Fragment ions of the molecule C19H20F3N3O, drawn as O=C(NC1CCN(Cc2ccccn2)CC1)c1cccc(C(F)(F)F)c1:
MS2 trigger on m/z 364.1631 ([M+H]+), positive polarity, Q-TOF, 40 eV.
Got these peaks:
	92.0497 : 231 "C6H6N+"
	121.0762 : 1000 "C7H9N2+"
	173.0212 : 567 "C8H4F3O+"
	173.1077 : 132 "C11H13N2+"
	175.1232 : 992 "C11H15N2+"
	242.0791 : 227 "C12H11F3NO+"
	256.0943 : 167 "C13H13F3NO+"
	364.1629 : 237 "C19H21F3N3O+"
Ion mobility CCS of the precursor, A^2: 188.7
